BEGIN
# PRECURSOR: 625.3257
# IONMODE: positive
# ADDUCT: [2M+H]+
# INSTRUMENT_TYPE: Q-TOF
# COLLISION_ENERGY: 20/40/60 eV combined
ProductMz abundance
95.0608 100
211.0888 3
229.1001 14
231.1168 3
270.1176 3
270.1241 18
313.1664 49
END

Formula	C17H20N4O2
Smiles	C1C(C(=O)N(C)Cc2cnn(C)c2)c2ccccc2C(=O)N1C
